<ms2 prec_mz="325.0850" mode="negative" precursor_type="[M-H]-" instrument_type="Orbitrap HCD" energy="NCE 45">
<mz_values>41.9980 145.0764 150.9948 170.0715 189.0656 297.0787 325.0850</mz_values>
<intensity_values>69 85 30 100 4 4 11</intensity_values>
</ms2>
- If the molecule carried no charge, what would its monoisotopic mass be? 326.0934
- Elemental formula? C17H15ClN4O
- Interpreted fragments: 170.0715 C10H8N3-, 145.0764 C9H9N2-, 41.9980 CNO-
- Which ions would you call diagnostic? 41.9980 = cyanate
- What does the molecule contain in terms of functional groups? amide; benzene ring; pyridine; imidazole; aryl chloride
- Structure, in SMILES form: n1c(C)c(C(=O)NN=Cc2cccc(Cl)c2)n2cc(C)ccc12
